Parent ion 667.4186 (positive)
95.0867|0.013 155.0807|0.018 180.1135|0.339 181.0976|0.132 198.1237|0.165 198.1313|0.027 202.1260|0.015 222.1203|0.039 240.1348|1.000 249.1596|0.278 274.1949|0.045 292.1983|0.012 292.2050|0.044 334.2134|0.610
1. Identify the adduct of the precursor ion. [2M+H]+
2. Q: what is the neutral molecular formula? C18H27N3O3
3. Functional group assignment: amide, piperazine
4. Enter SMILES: CC(=O)N1CCN(C(=O)c2cc(C(C)C)on2)CC12CCCCC2
5. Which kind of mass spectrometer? Bruker timsTOF Pro 2
6. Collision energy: 40 eV
7. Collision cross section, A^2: 277.3
